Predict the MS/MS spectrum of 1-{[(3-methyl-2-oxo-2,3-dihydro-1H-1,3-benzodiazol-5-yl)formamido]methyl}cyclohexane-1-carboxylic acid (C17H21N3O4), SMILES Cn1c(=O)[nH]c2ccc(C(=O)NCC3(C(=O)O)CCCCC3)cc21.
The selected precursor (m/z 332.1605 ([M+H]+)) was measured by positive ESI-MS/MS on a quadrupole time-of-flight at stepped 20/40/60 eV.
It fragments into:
    92.050/4
    95.087/4
    119.061/13
    140.107/2
    147.056/33
    149.072/4
    175.051/100
    193.060/2
    286.156/13
    314.150/21
